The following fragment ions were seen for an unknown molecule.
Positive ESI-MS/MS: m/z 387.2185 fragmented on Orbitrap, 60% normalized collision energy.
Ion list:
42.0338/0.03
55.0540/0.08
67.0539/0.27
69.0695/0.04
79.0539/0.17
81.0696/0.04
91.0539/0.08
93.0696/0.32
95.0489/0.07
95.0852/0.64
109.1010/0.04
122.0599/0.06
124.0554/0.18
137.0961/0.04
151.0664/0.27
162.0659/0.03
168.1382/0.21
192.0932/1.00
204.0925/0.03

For [M+H]+ the neutral molecule weighs 387.2185 - 1.0073 = 386.2112.
Entry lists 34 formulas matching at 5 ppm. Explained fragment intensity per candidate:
C21H27FN4O2 -1.5 ppm, 100%
C14H24F2N10O +2.5 ppm, 100%
C22H31N2O2P -2.8 ppm, 94%
C18H28F2N4O3 -4.5 ppm, 99%
The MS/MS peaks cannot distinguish C21H27FN4O2 from C14H24F2N10O. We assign C21H27FN4O2 (-1.5 ppm error, RDBE 10).
Interpreting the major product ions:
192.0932 C10H11FN3+, loss of C11H17NO2
168.1382 C10H18NO+, loss of C11H10FN3O
95.0852 C7H11+, loss of C14H17FN4O2
95.0489 C6H7O+, loss of C15H21FN4O
93.0696 C7H9+, loss of C14H19FN4O2
91.0539 C7H7+, loss of C14H21FN4O2
79.0539 C6H7+, loss of C15H21FN4O2
67.0539 C5H7+, loss of C16H21FN4O2
55.0540 C4H7+, loss of C17H21FN4O2
Substructure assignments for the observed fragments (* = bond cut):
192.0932 *Nc1cc(C)nn1-c1ccc(F)cc1
168.1382 *CNC1CCCC12CCOCC2
95.0489 *CC1(*)CCOCC1
79.0539 *c1ccc(*)cc1
So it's Cc1cc(NC(=O)CNC2CCCC23CCOCC3)n(-c2ccc(F)cc2)n1, which fits C21H27FN4O2.
